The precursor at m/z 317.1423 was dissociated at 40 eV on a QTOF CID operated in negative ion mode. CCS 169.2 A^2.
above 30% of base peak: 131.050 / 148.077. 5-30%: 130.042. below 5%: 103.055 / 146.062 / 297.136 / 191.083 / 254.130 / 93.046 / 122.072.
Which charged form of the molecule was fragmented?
[M-H]-
Neutral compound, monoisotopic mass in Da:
318.1492
Report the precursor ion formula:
C16H18FN4O2-
Major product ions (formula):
148.077 C9H10NO-; 131.050 C9H7O-; 103.055 C8H7-
Looking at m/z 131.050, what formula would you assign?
C9H7O-
Determine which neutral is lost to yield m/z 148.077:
C7H8FN3O
Formula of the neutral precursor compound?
C16H19FN4O2
What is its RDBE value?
9
Structural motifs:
phenol; urea; benzene ring; pyrazole
Which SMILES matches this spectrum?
O=C(NCc1cnn(CCF)c1)NC1CCc2c(O)cccc21
